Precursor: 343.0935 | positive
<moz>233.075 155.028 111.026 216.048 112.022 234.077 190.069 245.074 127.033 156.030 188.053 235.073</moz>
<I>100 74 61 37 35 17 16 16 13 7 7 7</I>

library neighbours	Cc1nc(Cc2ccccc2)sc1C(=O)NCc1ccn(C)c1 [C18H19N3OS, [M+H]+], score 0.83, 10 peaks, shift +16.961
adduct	[M+H]+
neutral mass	342.0861
formula	C18H18N2OS2
smiles	Cc1ccsc1CNC(=O)c1sc(Cc2ccccc2)nc1C
instrument	Bruker timsTOF Pro 2
collision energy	40 eV
ccs	187.4
